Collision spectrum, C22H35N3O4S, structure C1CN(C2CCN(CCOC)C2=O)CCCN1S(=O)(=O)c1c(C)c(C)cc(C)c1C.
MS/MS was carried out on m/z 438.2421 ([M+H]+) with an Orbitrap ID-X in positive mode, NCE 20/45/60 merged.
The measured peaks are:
over 30%: m/z 323.1787,438.2414
5 to 30%: m/z 58.0648,70.0648,83.0726,84.0804,88.0753,98.0596,99.0913,133.1008,139.0862,143.0937,153.1018,158.1046,171.1126,173.1282,185.1281,199.1438
up to 5%: m/z 82.0647,184.1204
